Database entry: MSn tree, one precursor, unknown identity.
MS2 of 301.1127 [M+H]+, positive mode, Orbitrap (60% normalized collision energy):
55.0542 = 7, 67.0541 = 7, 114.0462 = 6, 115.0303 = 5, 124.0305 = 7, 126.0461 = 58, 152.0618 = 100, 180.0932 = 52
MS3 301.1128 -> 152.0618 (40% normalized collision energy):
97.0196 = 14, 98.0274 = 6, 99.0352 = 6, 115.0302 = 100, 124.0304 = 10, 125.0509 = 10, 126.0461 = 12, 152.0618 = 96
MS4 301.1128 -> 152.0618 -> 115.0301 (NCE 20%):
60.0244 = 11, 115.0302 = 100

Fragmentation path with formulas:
C12H18FN4O2S+ -(C5H11NO2S)-> C7H7FN3+
{"formula": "C12H17FN4O2S", "smiles": "N1(c2ncc(F)cn2)CCCC(NS(=O)(=O)C2CC2)C1"}
